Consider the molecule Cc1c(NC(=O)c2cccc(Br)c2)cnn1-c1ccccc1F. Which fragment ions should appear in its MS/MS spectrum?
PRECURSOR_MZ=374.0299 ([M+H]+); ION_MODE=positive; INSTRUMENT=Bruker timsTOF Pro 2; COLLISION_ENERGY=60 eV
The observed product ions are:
75.023[6] (C6H3+)
76.031[5]
95.029[4] (C6H4F+)
136.057[7]
148.056[3]
154.950[100]
182.945[27] (C7H4BrO+)
CCS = 183.5
